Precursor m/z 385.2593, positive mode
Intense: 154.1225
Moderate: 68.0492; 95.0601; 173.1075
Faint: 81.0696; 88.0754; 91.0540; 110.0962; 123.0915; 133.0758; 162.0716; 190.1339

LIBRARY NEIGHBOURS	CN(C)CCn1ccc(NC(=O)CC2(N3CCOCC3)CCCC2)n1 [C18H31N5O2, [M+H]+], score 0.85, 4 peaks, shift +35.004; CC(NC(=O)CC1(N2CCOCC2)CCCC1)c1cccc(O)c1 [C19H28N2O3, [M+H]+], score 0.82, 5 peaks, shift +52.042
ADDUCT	[M+H]+
FORMULA	C22H32N4O2
FRAGMENTS	173.1075 C11H13N2+, 154.1225 C9H16NO+, 68.0492 C4H6N+
RDBE	9
SMILES	Cn1nccc1C1=CC2CCC(C1)N2C(=O)CC1(N2CCOCC2)CCCC1
INSTRUMENT	Orbitrap ID-X
COLLISION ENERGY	60% (normalized)
